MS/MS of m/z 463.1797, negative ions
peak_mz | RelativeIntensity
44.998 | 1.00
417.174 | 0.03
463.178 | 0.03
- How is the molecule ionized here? [M+HCOO]-
- Formulas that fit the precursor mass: C17H29F3O8 (+0.1 ppm), C21H24F2N4O3 (-0.4 ppm), C15H34N2O7S2 (+1.8 ppm), C24H26N4OS (-3.0 ppm), C13H31FN6O4S2 (-4.1 ppm); 70 CHNOPSFCl formulas within 5 ppm
- Formula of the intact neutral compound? C21H24F2N4O3
- Which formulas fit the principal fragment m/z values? 417.174 C21H23F2N4O3-
- Index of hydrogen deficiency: 11
- SMILES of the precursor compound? O=C(NCc1noc2c1CCCC2)NC1CCCN(Cc2ccc(F)cc2F)C1=O
- Instrument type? Orbitrap ID-X
- Energy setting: NCE 15%
